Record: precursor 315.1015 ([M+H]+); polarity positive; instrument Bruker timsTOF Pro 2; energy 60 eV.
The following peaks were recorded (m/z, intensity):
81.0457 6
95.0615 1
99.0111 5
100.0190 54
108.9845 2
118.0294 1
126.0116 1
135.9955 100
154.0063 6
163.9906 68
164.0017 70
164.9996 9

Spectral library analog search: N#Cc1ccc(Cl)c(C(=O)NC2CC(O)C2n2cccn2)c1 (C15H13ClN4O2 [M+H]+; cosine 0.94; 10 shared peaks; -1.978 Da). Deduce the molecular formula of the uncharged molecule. C16H15ClN4O. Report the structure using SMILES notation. c1c(C#N)ccc(Cl)c1C(=O)N1CCCC(c2ccn[nH]2)C1.
